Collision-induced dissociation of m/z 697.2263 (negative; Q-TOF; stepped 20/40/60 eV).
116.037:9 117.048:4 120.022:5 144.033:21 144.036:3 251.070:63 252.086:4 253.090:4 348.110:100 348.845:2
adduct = [2M-H]-
formula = C18H15N5O3
fragments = 348.110 C18H14N5O3-
smiles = Cc1nnc(COc2ccc(NC(=O)c3ccc4[nH]cnc4c3)cc2)o1
